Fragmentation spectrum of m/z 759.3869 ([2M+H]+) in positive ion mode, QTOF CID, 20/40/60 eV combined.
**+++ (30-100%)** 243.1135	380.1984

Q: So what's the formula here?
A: C22H25N3O3
Q: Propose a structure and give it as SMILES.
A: Cn1cc(CNCc2cccc(CO)c2)c(-c2ccc3c(c2)OCCCO3)n1
